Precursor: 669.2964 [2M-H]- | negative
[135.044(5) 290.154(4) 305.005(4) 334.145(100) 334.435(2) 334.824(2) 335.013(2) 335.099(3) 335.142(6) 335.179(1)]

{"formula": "C21H21NO3", "precursor_ion": "C42H41N2O6-", "smiles": "O=C(O)c1ccc(CC(=O)N(C2CC2)C2CCc3ccccc32)cc1", "instrument": "Bruker timsTOF Pro 2", "collision_energy": "40 eV", "ccs": "260.4"}
